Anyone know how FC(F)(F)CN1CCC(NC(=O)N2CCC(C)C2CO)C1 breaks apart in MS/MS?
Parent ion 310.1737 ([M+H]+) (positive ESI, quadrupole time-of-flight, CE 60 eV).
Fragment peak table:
77.0392	8
79.0549	28
80.0519	8
81.0705	31
82.0657	12
83.0109	26
98.0971	14
110.0216	100
112.0372	7
116.1077	14
150.0530	12
152.0685	50
Collision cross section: 167.3
